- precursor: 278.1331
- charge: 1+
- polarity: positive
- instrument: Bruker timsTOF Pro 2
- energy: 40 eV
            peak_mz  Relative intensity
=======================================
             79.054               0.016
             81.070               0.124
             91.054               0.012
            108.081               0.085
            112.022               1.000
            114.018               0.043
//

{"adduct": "[M+H]+", "formula": "C14H19N3OS", "smiles": "CN(CCc1nccs1)C(=O)C1(C#N)CCCCC1"}
